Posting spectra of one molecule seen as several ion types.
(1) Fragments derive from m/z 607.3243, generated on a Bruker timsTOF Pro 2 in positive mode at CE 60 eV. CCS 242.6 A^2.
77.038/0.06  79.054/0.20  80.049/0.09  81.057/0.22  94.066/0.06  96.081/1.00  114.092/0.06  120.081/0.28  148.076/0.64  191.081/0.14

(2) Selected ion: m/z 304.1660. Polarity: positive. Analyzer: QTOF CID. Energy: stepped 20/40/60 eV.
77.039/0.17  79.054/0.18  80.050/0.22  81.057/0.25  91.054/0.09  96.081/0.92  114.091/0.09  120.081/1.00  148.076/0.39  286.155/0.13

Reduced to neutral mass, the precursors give 303.1585 from 607.3243 as [2M+H]+; 303.1587 from 304.1660 as [M+H]+.
{"formula": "C16H21N3O3", "fragments": "from the [2M+H]+ precursor, 148.076 C9H10NO+; 120.081 C8H10N+; 96.081 C6H10N+; 81.057 C5H7N+; 79.054 C6H7+", "smiles": "CNC(=O)c1ccc(CNC(=O)N2CC(O)(C3CC3)C2)cc1", "name": "3-cyclopropyl-3-hydroxy-N-{[4-(methylcarbamoyl)phenyl]methyl}azetidine-1-carboxamide"}
